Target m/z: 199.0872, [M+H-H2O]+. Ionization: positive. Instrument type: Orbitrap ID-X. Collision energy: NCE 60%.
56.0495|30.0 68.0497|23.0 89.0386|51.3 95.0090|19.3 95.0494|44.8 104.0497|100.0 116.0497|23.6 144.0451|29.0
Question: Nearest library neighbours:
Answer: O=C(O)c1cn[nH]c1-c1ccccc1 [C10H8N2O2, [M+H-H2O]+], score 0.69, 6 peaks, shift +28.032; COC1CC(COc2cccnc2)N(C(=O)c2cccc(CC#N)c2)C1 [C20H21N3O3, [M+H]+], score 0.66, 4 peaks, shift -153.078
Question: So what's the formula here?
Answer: C12H12N2O2
Question: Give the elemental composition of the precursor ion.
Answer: C12H11N2O+
Question: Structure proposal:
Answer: c1(-c2nc(C(=O)O)c(CC)[nH]2)ccccc1
